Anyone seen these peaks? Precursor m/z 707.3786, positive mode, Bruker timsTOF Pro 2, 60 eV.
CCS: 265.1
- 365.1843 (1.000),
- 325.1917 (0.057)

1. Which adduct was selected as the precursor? [2M+Na]+
2. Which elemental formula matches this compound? C20H26N2O3
3. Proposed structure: CCn1cc(C(=O)N2CCCC2C2COCCC2O)c2ccccc21
